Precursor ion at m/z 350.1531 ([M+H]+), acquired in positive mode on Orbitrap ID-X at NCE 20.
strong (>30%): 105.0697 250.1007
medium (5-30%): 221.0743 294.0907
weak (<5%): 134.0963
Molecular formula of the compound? C17H23N3O3S. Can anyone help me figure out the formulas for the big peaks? 294.0907 C13H16N3O3S+; 250.1007 C12H16N3OS+; 221.0743 C11H13N2OS+; 105.0697 C8H9+. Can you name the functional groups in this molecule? carbamate, thioether, benzene ring. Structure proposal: C(Cc1nnc(SCc2ccccc2C)o1)NC(=O)OC(C)(C)C.
